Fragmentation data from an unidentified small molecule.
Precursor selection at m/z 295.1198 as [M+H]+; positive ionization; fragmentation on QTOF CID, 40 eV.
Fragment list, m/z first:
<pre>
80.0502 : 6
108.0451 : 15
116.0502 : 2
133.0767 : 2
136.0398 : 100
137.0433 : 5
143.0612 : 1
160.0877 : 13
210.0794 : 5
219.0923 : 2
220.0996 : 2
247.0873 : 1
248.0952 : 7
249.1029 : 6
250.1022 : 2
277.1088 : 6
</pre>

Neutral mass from [M+H]+: 295.1198 - 1.0073 = 294.1125 Da.
10 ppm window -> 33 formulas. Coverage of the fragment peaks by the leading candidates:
C10H19ClF4N2O +1.1 ppm, 74%
C8H16ClFN8O +1.9 ppm, 78%
C14H19N2O3P -2.7 ppm, 73%
C16H14N4O2 +2.9 ppm, 84%
C13H18N4O2S -8.6 ppm, 70%
Best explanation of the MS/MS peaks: C16H14N4O2 (+2.9 ppm, RDBE 12).
Given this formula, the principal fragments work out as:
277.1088 C16H13N4O+, loss of water (H2O)
160.0877 C9H10N3+, loss of C7H5NO2
136.0398 C7H6NO2+, loss of C9H9N3
108.0451 C6H6NO+, loss of C10H9N3O
80.0502 C5H6N+, loss of C11H9N3O2
Cleavage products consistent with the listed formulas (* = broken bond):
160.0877 *Nc1ccc(-c2cc[nH]n2)cc1
136.0398 *C(=O)c1ccc(C)[nH]c1=O
108.0451 *c1ccc(C)[nH]c1=O
It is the C16H14N4O2 compound drawn as Cc1ccc(C(=O)Nc2ccc(-c3cc[nH]n3)cc2)c(=O)[nH]1.
